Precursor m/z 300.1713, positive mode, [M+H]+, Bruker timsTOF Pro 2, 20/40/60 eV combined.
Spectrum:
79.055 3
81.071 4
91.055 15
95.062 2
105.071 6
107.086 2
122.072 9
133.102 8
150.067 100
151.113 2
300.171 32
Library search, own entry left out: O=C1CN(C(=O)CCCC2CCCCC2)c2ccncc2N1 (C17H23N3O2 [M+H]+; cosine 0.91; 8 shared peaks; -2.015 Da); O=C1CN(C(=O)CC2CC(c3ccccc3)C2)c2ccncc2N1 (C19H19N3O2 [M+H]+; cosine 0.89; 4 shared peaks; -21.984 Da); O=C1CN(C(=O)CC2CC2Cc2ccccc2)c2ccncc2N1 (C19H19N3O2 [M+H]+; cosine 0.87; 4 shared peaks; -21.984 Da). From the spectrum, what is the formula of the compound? C17H21N3O2. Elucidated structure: C1(C(=O)N2CC(=O)Nc3cnccc32)CC1C1CCCCC1.
